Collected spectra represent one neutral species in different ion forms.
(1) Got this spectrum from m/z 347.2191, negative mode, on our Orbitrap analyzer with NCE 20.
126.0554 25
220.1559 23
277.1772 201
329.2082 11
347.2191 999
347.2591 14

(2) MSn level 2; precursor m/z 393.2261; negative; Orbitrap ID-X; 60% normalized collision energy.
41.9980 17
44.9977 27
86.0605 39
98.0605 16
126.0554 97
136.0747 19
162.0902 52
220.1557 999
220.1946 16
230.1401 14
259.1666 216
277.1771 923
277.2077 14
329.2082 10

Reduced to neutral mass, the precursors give 348.2264 from 347.2191 as [M-H]-; 348.2279 from 393.2261 as [M+HCOO]-.
Q: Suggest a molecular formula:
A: C17H28N6O2
Q: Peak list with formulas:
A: from the [M+HCOO]- precursor, 277.1771 C13H21N6O-; 126.0554 C6H8NO2-; 86.0605 C4H8NO-
Q: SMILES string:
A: n1c(N2CCN(C)CC2)nc(C)c(NC(=O)CNC(=O)CCC)c1C
